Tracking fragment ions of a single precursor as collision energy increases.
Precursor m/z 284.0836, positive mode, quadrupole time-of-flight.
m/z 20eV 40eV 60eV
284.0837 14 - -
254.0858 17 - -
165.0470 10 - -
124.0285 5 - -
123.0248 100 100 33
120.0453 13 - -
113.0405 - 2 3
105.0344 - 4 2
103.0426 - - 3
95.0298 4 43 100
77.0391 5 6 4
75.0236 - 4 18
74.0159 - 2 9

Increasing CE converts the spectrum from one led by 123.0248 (C7H4FO+) to one led by 95.0298 (C6H4F+).
- Anyone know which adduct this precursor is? [M+H]+
- Annotate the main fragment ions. 123.0248 C7H4FO+, 95.0298 C6H4F+
- Formula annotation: C15H10FN3O2
- Substance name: 4-fluoro-N-(4-phenyl-1,2,5-oxadiazol-3-yl)benzamide
- Which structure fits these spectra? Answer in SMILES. O=C(Nc1nonc1-c1ccccc1)c1ccc(F)cc1
